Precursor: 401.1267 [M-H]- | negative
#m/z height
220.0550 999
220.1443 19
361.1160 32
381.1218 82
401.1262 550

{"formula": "C17H21F3N4O2S", "rdbe": "8", "smiles": "FC(F)(F)C(NC(=O)Nc1nnc(Cc2cccc(OC)c2)s1)C(C)(C)C", "instrument": "Bruker timsTOF Pro 2", "collision_energy": "20 eV", "ccs": "199.1"}
